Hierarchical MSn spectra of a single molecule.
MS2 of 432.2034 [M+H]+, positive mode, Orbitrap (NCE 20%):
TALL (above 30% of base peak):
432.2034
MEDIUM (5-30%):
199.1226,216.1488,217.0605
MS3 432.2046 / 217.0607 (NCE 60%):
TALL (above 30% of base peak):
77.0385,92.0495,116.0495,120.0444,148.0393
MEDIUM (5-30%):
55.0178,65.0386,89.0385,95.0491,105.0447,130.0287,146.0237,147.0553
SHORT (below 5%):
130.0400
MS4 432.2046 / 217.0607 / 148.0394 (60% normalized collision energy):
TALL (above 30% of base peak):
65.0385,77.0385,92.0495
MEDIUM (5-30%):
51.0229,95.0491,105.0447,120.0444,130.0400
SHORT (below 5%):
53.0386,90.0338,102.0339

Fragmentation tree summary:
C24H26N5O3+, minus C13H17N3 gives C11H9N2O3+, minus C3H3NO gives C8H6NO2+
FORMULA	C24H25N5O3
SMILES	N#Cc1ccc(CN2CCC(NC(=O)CC3NC(=O)c4ccccc4NC3=O)CC2)cc1
